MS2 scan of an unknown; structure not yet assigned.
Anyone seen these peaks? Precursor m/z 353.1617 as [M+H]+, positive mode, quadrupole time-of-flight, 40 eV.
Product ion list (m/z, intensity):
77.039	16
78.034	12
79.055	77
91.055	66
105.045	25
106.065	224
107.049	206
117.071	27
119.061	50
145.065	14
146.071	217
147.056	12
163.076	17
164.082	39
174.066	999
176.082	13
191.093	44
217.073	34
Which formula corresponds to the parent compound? C19H20N4O3. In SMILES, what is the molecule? Cc1cc2ncc(C(=O)NC(c3ccccc3)C(C)C(=O)O)c(C)n2n1.
